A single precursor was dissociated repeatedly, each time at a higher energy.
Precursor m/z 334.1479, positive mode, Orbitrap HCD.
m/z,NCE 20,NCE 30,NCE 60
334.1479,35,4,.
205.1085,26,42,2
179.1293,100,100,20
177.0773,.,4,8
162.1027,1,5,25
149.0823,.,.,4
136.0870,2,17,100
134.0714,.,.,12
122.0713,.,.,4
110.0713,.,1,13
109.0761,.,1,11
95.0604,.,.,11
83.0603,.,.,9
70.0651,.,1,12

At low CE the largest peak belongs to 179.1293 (C9H15N4+); by high CE, 136.0870 (C7H10N3+) is largest.
{"adduct": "[M+H]+", "fragments": "205.1085 C10H13N4O+; 179.1293 C9H15N4+; 162.1027 C9H12N3+; 136.0870 C7H10N3+; 134.0714 C7H8N3+; 110.0713 C5H8N3+; 95.0604 C5H7N2+; 70.0651 C4H8N+", "formula": "C16H17F2N5O", "smiles": "Cc1ccc(N2CCN(C(=O)Nc3cc(F)cc(F)c3)CC2)nn1"}
